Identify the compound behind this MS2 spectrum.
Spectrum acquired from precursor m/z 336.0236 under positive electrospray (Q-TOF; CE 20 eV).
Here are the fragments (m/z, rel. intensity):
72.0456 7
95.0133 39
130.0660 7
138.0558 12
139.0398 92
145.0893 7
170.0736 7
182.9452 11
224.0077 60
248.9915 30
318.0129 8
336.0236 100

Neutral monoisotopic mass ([M+H]+): 336.0236 - 1.0073 = 335.0163 Da
The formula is C15H14BrNO3 (+1.8 ppm, RDBE 9).
Product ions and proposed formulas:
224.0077 C10H11BrN+, loss of C5H4O3
182.9452 C7H4BrO+, loss of C8H11NO2
139.0398 C7H7O3+, loss of C8H8BrN
138.0558 C7H8NO2+, loss of C8H7BrO
95.0133 C5H3O2+, loss of C10H12BrNO
Formula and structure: C15H14BrNO3; O=C(c1ccco1)N1CCOC(c2ccccc2Br)C1
